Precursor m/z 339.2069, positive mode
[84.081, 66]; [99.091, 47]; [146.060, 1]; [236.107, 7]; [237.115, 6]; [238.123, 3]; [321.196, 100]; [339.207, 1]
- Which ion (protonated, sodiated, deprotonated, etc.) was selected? [M+H]+
- Which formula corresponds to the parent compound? C21H26N2O2
- formula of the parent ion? C21H27N2O2+
- Note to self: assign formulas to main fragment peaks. 321.196 C21H25N2O+; 237.115 C16H15NO+; 236.107 C16H14NO+; 99.091 C5H11N2+; 84.081 C5H10N+
- Which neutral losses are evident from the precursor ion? H2O (water) to 321.196
- Give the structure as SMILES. Cc1cccc(C(O)(C(=O)NN2CCCCC2)c2cccc(C)c2)c1
- MS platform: Orbitrap ID-X
- CE: NCE 15
